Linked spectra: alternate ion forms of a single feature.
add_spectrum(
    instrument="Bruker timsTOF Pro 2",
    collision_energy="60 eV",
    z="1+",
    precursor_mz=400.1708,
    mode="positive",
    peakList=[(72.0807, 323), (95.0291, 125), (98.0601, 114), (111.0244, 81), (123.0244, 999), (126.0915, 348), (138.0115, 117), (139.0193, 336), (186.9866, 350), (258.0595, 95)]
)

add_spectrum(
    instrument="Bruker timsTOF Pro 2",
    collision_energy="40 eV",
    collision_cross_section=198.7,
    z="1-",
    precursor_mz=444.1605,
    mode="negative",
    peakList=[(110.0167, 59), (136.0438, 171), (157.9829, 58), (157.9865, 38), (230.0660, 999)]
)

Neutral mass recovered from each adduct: 399.1635 from 400.1708 as [M+H]+; 399.1623 from 444.1605 as [M+HCOO]-.
FORMULA: C18H26FN3O4S
FRAGMENTS: from the [M+H]+ precursor, 186.9866 C7H4FO3S+; 126.0915 C7H12NO+; 123.0244 C7H4FO+; 95.0291 C6H4F+; 72.0807 C4H10N+
SMILES: CCN(CC)S(=O)(=O)c1ccc(F)c(C(=O)NCCC(=O)N2CCCC2)c1
